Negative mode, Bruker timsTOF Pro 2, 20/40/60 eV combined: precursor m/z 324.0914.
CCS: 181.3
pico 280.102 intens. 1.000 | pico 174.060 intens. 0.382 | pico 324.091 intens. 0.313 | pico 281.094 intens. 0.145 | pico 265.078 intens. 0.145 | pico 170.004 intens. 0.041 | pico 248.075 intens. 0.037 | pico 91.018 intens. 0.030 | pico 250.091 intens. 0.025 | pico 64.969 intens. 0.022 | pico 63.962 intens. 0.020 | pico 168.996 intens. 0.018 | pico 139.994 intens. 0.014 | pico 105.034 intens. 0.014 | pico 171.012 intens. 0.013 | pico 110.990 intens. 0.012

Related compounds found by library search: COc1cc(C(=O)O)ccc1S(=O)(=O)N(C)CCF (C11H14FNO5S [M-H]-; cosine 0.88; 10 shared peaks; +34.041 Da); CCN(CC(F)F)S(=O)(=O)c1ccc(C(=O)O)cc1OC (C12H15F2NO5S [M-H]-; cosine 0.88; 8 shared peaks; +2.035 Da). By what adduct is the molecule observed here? [M-H]-. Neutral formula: C15H19NO5S. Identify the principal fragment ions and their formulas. 280.102 C14H18NO3S-, 265.078 C13H15NO3S-, 248.075 C13H14NO2S-, 174.060 C7H12NO2S-, 170.004 C7H6O3S-. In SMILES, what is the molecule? C=CC1CCN(S(=O)(=O)c2ccc(C(=O)O)cc2OC)CC1.
